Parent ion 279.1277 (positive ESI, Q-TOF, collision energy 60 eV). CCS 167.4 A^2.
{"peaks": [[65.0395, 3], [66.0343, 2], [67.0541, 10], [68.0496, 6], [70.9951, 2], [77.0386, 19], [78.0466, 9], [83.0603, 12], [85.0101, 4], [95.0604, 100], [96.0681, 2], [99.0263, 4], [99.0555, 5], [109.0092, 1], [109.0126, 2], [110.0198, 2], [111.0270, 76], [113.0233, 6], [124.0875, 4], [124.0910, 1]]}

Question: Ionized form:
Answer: [M+H]+
Question: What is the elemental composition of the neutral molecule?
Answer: C13H18N4OS
Question: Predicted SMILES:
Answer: Cc1ccsc1CNC(=O)N(C)Cc1cnn(C)c1
